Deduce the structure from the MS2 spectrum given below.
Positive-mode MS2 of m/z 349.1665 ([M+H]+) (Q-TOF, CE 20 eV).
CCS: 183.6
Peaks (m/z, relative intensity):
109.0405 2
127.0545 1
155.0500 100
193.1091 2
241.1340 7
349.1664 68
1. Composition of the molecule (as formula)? C20H20N4O2
2. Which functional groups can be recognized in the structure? amide, benzene ring, piperazine, imidazole
3. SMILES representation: Cc1nc(C(=O)N2CCN(C(=O)c3cccc4ccccc34)CC2)c[nH]1
